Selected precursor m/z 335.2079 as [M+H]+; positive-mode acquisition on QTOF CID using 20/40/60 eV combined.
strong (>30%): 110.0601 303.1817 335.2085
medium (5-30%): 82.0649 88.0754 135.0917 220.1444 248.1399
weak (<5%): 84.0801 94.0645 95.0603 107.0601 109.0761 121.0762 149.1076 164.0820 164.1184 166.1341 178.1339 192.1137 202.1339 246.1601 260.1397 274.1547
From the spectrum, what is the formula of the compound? C17H26N4O3. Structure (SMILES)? COCCN1CC(C(=O)N2CCC(c3c[nH]nc3C)CC2)CC1=O.
